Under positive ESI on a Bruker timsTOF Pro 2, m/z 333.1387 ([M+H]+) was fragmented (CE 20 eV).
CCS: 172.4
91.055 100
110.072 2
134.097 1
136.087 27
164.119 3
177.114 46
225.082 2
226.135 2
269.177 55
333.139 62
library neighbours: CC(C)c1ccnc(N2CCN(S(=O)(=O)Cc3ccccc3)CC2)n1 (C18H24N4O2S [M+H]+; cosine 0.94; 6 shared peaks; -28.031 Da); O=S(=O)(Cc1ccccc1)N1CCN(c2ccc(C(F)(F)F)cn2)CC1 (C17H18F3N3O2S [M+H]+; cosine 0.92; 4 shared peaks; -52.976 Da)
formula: C16H20N4O2S
fragments: 177.114 C9H13N4+; 136.087 C7H10N3+; 91.055 C7H7+
groups: sulfonamide; benzene ring; piperazine; pyrimidine
smiles: Cc1ccnc(N2CCN(S(=O)(=O)Cc3ccccc3)CC2)n1
